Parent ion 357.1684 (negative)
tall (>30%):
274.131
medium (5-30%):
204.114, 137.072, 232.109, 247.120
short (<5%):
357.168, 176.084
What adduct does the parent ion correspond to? [M-H]-
State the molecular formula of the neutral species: C17H22N6O3
Annotated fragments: 274.131 C13H16N5O2-, 204.114 C11H14N3O-, 137.072 C7H9N2O-
List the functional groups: amide; tertiary amine; pyrrolidine; pyrimidine
Tentative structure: CCc1cc(O)nc(CN2CCCC2c2nc(C(=O)NC3CC3)no2)n1
Instrument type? Bruker timsTOF Pro 2
CE: 20 eV
Collision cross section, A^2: 186.4
